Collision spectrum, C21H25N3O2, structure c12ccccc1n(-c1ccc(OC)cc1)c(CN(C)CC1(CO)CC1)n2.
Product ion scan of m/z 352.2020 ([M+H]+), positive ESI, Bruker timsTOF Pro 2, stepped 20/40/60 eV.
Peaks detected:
BIG PEAKS (over 30%):
352.203 237.103 206.084
MID-SIZE PEAKS (5 to 30%):
225.103 128.107 222.079 334.192 193.076 194.084 205.076 268.145 210.080
SMALL PEAKS (up to 5%):
182.085 309.159
